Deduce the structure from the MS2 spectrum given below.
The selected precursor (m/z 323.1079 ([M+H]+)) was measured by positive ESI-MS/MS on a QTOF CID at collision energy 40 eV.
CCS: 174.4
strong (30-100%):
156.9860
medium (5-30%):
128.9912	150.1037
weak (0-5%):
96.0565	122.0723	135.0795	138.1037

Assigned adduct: [M+H]+. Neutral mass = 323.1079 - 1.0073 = 322.1006 Da.
formula_candidates=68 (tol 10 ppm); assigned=C15H16ClFN4O; error=+3.0 ppm; rdbe=9
What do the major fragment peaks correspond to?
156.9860 C7H3ClFO+, loss of C8H14N4
128.9912 C6H3ClF+, loss of C9H14N4O
Cleaved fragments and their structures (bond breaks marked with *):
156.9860 *C(=O)c1cc(Cl)ccc1F
128.9912 *c1cc(Cl)ccc1F
All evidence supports C15H16ClFN4O with the connectivity Clc1ccc(F)c(C(=O)N2CCCCC2c2n[nH]c(C)n2)c1.
Stereochemistry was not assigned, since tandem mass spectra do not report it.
